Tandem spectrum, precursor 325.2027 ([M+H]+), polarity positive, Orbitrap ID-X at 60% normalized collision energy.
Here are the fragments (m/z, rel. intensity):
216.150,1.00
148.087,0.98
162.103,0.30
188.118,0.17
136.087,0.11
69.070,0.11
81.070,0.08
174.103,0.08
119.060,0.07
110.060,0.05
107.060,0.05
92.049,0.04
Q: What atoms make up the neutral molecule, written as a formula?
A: C19H24N4O
Q: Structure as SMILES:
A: Cc1cccnc1OCC1CCN(c2ncnc3c2CCC3)CC1
